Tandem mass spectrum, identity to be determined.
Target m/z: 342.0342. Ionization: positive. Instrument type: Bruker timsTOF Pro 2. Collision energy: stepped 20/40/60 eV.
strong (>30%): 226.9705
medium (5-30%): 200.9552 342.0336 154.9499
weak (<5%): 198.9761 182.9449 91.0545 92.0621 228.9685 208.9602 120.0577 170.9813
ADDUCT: [M+H]+
FORMULA: C14H16BrNO4
GROUPS: carboxylic acid, tertiary amine, benzene ring, pyrrolidine, aryl bromide
NAME: 1-[(7-bromo-2,3-dihydro-1,4-benzodioxin-6-yl)methyl]pyrrolidine-3-carboxylic acid
SMILES: O=C(O)C1CCN(Cc2cc3c(cc2Br)OCCO3)C1
